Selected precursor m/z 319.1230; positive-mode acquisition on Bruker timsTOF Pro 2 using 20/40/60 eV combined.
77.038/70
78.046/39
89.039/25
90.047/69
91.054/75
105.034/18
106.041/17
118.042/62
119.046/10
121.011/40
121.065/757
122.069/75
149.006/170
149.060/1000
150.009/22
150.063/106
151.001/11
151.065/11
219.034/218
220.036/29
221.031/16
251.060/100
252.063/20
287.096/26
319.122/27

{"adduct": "[M+H]+", "formula": "C15H18N4O2S", "smiles": "COC(=O)c1ccc(CSc2nnnn2C2CCCC2)cc1"}
